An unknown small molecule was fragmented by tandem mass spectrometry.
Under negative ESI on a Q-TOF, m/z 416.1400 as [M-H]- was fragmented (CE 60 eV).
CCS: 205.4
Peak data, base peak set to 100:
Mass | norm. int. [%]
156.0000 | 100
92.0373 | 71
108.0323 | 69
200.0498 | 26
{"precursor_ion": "C19H22N5O4S-", "formula": "C19H23N5O4S", "groups": "lactam, sulfonamide, urea, benzene ring, pyridine", "smiles": "CN(C)S(=O)(=O)c1ccc(NC(=O)N2CCNC(=O)CC2c2ccccc2)nc1", "name": "N-[5-(dimethylsulfamoyl)pyridin-2-yl]-5-oxo-7-phenyl-1,4-diazepane-1-carboxamide"}
